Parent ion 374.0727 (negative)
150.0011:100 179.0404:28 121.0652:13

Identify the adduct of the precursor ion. [M+Cl]-. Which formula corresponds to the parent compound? C18H17N3O2S. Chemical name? N-(4-{[(5-PHENYL-1,3,4-OXADIAZOL-2-YL)METHYL]SULFANYL}PHENYL)PROPANAMIDE. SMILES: CCC(=O)Nc1ccc(SCc2nnc(-c3ccccc3)o2)cc1. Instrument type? Orbitrap ID-X. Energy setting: NCE 60%.
